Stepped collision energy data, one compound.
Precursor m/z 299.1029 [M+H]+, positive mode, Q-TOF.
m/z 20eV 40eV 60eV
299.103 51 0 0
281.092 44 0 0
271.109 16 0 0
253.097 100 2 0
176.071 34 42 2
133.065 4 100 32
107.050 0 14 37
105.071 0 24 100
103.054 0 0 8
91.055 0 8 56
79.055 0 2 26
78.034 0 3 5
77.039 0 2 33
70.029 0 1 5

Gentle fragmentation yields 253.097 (C15H13N2O2+) as the main ion, while stronger fragmentation makes 105.071 (C8H9+) the main ion.
Question: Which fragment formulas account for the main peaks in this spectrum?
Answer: 281.092 C16H13N2O3+, 271.109 C15H15N2O3+, 253.097 C15H13N2O2+, 176.071 C10H10NO2+, 133.065 C9H9O+, 107.050 C7H7O+, 105.071 C8H9+, 91.055 C7H7+
Question: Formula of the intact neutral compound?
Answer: C16H14N2O4
Question: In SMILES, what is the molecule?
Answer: C(=O)(c1ccc(C(=O)O)nc1)N1CCOc2ccccc2C1
Question: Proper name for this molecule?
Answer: 5-(2,3,4,5-tetrahydro-1,4-benzoxazepine-4-carbonyl)pyridine-2-carboxylic acid
